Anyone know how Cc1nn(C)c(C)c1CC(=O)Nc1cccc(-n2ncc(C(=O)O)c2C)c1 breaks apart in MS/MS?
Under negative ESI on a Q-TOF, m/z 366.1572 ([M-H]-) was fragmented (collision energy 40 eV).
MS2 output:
strong (>30%): 172.088 [C10H10N3-] 241.122
medium (5-30%): 198.067 [C11H8N3O-] 216.078 [C11H10N3O2-] 133.041 [C7H5N2O-] 322.167 [C18H20N5O-] 149.072 [C8H9N2O-]
weak (<5%): 170.073 [C10H8N3-]
